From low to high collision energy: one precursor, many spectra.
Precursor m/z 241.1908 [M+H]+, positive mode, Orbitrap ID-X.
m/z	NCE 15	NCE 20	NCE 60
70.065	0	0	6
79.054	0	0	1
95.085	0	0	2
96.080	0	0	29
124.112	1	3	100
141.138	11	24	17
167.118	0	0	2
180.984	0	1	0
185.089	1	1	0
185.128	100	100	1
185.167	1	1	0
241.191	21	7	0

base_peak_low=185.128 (C9H17N2O2+); base_peak_high=124.112 (C8H14N+)
formula: C13H24N2O2
smiles: CC(C)(C)OC(=O)N1CCCC12CCCNC2
